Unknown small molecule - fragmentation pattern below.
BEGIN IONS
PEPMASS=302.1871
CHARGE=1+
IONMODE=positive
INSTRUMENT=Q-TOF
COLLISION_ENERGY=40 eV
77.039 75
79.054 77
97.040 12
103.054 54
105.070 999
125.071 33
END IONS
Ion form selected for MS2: [M+H]+. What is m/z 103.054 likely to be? C8H7+. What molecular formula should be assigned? C17H23N3O2. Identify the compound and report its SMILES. CCn1cc(OC2COCC2NCc2cccc(C)c2)cn1.
